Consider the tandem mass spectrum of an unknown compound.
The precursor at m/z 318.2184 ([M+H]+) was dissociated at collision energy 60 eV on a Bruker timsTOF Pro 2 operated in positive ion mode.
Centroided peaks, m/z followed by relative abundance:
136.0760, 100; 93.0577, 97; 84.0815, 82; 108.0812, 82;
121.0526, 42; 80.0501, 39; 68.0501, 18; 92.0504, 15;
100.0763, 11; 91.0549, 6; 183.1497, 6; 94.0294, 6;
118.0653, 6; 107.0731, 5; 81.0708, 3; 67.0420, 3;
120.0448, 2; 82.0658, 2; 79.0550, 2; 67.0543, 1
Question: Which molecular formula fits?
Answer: C18H27N3O2
Question: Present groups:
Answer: amide; lactam; piperidine
Question: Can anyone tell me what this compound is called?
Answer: 1'-[2-(propan-2-yl)-1H-pyrrole-3-carbonyl]-[1,3'-bipiperidin]-2-one
Question: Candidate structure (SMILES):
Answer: CC(C)c1[nH]ccc1C(=O)N1CCCC(N2CCCCC2=O)C1
